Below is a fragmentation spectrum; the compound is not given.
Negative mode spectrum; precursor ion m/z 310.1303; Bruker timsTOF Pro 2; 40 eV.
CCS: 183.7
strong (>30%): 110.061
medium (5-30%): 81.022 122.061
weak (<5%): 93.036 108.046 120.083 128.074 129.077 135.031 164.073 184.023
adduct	[M-H]-
formula	C15H21NO6
smiles	Cc1oc(CNC(=O)CCOCC2CCCO2)cc1C(=O)O
name	2-methyl-5-({3-[(oxolan-2-yl)methoxy]propanamido}methyl)furan-3-carboxylic acid
